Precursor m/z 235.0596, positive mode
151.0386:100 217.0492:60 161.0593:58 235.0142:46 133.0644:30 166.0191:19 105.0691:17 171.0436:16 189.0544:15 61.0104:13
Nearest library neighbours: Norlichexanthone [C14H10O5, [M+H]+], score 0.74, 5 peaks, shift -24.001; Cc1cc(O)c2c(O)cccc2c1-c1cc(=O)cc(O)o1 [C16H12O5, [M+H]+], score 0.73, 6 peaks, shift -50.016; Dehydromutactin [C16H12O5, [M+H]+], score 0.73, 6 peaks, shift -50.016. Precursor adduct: [M+H]+. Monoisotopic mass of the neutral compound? 234.0528. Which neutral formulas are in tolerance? C10H12F2O2S (-1.2 ppm), C12H10O5 (-2.1 ppm), C6H11N4O4P (+2.3 ppm); 8 CHNOPSFCl formulas within 5 ppm. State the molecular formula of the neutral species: C12H10O5. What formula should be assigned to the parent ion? C12H11O5+. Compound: Armillarisin A. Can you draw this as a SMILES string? c12cc(C(C)=O)c(=O)oc1cc(O)cc2CO. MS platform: Orbitrap ID-X. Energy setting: NCE 45%.
